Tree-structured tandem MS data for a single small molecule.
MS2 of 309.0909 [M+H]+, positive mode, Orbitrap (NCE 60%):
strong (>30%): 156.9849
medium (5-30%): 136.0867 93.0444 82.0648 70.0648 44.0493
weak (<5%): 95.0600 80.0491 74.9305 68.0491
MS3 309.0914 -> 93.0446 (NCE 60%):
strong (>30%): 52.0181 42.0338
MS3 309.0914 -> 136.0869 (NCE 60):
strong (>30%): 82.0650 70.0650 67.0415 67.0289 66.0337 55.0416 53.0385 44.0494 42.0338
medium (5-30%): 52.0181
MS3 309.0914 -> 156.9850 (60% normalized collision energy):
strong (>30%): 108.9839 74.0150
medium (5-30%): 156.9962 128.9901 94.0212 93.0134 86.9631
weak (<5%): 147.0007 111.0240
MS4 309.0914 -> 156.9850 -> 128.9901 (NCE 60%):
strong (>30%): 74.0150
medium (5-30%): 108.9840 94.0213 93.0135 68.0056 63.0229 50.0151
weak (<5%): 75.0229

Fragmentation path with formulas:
C14H15ClFN4O+ -(C9H10ClFN2O)-> C5H5N2+
C14H15ClFN4O+ -(C7H5ClFNO)-> C7H10N3+
C14H15ClFN4O+ -(C7H12N4)-> C7H3ClFO+ -(CO)-> C6H3ClF+
What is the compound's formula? C14H14ClFN4O
Give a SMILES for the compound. CN(C)c1ccnc(CNC(=O)c2c(F)cccc2Cl)n1
